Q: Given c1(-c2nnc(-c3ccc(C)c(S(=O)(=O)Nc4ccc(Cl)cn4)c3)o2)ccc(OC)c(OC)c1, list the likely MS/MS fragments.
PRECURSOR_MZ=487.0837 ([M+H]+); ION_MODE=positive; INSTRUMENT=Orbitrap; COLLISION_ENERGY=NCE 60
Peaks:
intermediate, 5–30 % | 253.1100,90.0460 [C7H6+],164.0702,249.0660 [C15H9N2O2+],101.0023 [C7HO+],122.0358,238.0984,264.0898,149.0231
dominant, > 30 % | 165.0545,128.0133,296.1165
